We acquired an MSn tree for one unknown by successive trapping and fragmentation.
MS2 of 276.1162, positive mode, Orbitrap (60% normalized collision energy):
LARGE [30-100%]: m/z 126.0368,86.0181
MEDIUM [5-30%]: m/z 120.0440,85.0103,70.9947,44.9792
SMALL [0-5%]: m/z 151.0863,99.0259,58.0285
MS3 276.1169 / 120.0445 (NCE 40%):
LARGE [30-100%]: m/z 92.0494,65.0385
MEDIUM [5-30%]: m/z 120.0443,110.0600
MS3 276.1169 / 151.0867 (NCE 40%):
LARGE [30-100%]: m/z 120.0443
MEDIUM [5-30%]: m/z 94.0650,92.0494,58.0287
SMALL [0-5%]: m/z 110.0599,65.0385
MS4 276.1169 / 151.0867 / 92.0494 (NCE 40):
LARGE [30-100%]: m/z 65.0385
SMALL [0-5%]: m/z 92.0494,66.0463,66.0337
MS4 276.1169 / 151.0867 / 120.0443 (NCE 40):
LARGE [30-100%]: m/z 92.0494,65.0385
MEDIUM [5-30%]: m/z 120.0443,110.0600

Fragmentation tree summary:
C14H18N3OS+, minus C7H12N2S gives C7H6NO+
C14H18N3OS+, minus C6H7NS gives C8H11N2O+, minus C2H5NO gives C6H6N+
C14H18N3OS+, minus C6H7NS gives C8H11N2O+, minus CH5N gives C7H6NO+
Q: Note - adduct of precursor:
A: [M+H]+
Q: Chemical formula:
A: C14H17N3OS
Q: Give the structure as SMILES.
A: CNC(=O)c1ccc(NCc2nc(C)c(C)s2)cc1
